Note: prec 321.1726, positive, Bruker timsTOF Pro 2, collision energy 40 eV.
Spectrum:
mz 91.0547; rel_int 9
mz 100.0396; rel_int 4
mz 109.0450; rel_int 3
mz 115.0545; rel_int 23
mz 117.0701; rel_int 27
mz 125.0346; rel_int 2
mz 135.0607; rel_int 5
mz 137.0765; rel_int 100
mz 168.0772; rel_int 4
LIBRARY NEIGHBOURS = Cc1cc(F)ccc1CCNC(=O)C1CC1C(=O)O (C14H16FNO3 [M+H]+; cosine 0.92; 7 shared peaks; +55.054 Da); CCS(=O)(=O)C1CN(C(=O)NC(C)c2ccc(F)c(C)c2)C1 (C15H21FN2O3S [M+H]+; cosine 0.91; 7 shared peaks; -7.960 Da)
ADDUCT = [M+H]+
CANDIDATE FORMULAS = C16H21FN4O2 (+1.5 ppm), C13H22F2N4O3 (-2.1 ppm), C19H20N4O (+5.0 ppm), C12H17FN10 (+9.9 ppm); 29 CHNOPSFCl formulas within 10 ppm
FORMULA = C16H21FN4O2
DIAGNOSTIC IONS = 109.0450 = fluorobenzyl; 91.0547 = benzyl/tropylium
GROUPS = amide, benzene ring, aryl fluoride
SMILES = Cc1cc(C(C)NC(=O)CCc2nc(N(C)C)no2)ccc1F
NAME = 3-[3-(dimethylamino)-1,2,4-oxadiazol-5-yl]-N-[(1R)-1-(4-fluoro-3-methylphenyl)ethyl]propanamide
